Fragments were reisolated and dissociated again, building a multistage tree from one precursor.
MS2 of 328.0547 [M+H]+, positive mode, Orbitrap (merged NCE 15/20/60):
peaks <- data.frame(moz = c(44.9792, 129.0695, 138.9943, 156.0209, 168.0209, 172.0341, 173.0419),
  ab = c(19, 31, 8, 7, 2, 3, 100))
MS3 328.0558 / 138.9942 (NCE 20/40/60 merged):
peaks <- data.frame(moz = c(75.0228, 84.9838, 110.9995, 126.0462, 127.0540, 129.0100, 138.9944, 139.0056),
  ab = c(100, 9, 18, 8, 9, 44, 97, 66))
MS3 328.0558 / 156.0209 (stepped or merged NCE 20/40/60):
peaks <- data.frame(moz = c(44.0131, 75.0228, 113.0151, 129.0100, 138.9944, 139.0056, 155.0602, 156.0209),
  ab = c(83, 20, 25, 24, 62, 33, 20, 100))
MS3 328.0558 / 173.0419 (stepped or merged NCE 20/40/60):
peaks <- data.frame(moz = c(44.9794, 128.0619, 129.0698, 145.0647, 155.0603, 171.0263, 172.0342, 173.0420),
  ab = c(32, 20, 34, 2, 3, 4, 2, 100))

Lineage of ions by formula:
C18H15ClNOS+, minus C11H11NS gives C7H4ClO+
C18H15ClNOS+, minus C11H8S gives C7H7ClNO+
C18H15ClNOS+, minus C7H6ClNO gives C11H9S+
FORMULA: C18H14ClNOS
SMILES: O=C(NCc1ccccc1-c1ccsc1)c1cccc(Cl)c1
